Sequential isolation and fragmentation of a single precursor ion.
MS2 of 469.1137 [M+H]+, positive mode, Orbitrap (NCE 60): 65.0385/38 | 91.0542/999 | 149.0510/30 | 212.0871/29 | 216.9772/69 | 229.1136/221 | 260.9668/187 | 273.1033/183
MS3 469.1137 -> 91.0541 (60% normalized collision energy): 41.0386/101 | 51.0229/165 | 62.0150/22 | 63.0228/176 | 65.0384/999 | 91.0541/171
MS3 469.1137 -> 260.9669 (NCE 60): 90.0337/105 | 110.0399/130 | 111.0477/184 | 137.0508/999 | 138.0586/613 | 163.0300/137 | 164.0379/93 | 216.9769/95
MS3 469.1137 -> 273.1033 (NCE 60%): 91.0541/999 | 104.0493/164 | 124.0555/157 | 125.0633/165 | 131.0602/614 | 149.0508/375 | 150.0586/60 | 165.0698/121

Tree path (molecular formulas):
C21H27BrFN2O4+ -(C14H20BrFN2O4)-> C7H7+
C21H27BrFN2O4+ -(C13H20O2)-> C8H7BrFN2O2+
C21H27BrFN2O4+ -(C6H13BrO2)-> C15H14FN2O2+
Question: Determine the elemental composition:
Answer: C21H26BrFN2O4
Question: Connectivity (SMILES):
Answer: CC(C)(C)OC(=O)Nc1cc(Br)c(NCC(O)COCc2ccccc2)cc1F
